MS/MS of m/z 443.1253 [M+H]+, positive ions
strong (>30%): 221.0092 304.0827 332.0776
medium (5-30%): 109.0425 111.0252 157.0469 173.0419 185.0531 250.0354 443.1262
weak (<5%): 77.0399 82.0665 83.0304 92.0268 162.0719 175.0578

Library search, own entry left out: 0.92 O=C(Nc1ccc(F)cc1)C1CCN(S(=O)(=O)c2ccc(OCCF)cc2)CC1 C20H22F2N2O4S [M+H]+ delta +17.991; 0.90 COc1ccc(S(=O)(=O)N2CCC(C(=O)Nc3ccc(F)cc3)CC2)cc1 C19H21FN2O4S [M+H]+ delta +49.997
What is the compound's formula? C20H21F3N2O4S
Which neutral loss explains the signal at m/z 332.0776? C6H6FN
Canonical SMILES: O=C(Nc1ccc(F)cc1)C1CCN(S(=O)(=O)c2ccc(OCC(F)F)cc2)CC1
Instrument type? Bruker timsTOF Pro 2
Energy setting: stepped 20/40/60 eV
Collision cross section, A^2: 201.2
